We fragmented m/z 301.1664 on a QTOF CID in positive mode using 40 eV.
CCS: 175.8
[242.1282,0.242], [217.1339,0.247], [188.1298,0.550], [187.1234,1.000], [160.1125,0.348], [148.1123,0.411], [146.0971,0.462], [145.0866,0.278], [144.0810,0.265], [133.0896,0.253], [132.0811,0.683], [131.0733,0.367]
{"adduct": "[M+H]+", "candidate_formulas": "C11H23F3N4S (-1.4 ppm), C16H20N4O2 (+1.7 ppm), C13H26F2O3S (+6.8 ppm), C11H26FN2O4P (-7.7 ppm); 26 CHNOPSFCl formulas within 10 ppm", "formula": "C16H20N4O2", "precursor_ion": "C16H21N4O2+", "groups": "amide, aniline nitrogen, benzene ring, piperazine", "smiles": "Cc1ccc(C)c(N2CCN(C(=O)c3noc(C)n3)CC2)c1"}
